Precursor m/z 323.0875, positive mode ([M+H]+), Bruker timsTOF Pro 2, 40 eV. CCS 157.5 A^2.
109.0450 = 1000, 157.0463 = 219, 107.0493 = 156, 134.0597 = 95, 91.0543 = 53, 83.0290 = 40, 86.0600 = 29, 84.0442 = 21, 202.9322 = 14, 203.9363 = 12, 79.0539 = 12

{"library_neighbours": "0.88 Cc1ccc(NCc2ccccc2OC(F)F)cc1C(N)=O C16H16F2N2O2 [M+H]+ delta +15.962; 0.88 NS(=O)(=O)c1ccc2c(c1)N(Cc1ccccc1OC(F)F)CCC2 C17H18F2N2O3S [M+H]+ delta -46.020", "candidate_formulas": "C12H16F2N2O4S (+1.1 ppm), C15H15F5S (-3.8 ppm), C9H16FN6O2PS (+7.8 ppm), C9H18Cl2F2N4O2 (+8.5 ppm); 87 CHNOPSFCl formulas within 10 ppm", "formula": "C12H16F2N2O4S", "diagnostic_ions": "91.0543 = benzyl/tropylium", "rdbe": "5", "name": "N-{[2-(difluoromethoxy)phenyl]methyl}morpholine-4-sulfonamide", "smiles": "O=S(=O)(NCc1ccccc1OC(F)F)N1CCOCC1"}
